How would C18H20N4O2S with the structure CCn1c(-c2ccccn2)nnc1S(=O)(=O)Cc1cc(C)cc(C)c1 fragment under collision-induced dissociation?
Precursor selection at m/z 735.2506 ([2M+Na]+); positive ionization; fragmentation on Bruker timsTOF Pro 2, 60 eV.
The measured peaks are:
91.054 -- 3 "C7H7+"
119.086 -- 100 "C9H11+"
127.028 -- 13
211.121 -- 15
245.105 -- 3
